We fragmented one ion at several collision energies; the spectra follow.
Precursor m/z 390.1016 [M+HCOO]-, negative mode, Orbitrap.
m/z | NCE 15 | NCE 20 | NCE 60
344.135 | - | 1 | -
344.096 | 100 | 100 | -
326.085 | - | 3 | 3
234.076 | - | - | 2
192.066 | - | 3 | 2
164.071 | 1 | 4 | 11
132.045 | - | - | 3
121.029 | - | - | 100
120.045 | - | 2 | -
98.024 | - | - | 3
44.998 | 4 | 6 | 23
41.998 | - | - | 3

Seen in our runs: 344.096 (C18H18NO4S-) tops the low-energy scan, 121.029 (C7H5O2-) tops the high-energy scan.
What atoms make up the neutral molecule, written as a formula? C18H19NO4S. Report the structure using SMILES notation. COC(=O)c1ccc(C(=O)NCC2(O)CCCc3sccc32)cc1.
